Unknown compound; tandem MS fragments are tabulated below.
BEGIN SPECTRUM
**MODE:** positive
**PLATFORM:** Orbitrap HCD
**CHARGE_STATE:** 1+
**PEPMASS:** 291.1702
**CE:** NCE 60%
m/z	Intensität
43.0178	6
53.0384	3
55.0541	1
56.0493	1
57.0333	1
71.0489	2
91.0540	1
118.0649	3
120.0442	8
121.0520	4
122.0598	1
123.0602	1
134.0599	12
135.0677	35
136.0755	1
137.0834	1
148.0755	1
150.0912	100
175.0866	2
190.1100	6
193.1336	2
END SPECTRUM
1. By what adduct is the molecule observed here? [M+H]+
2. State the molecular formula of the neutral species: C16H22N2O3
3. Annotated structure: c1cccc(N2CCN(C(C(=O)O)C3CC3)CC2)c1OC
